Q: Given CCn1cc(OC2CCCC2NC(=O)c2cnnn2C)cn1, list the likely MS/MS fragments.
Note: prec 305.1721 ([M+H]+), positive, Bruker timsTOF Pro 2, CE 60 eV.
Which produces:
5-30%: 109.0768, 84.0560, 83.0483, 94.0657, 84.0814, 123.0797, 97.0642, 96.0458. above 30% of base peak: 110.0719, 85.0400, 113.0716, 82.0292.
Collision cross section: 171.1
